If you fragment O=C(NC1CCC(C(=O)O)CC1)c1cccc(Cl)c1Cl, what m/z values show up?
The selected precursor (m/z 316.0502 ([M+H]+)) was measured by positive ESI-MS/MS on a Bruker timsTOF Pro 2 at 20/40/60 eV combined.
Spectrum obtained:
172.9570,100 <C7H3Cl2O+>; 144.9614,24 <C6H3Cl2+>; 108.9846,6 <C6H2Cl+>; 189.9828,5 <C7H6Cl2NO+>; 298.0406,5 <C14H14Cl2NO2+>; 316.0512,4 <C14H16Cl2NO3+>; 81.0705,3 <C6H9+>
CCS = 166.1
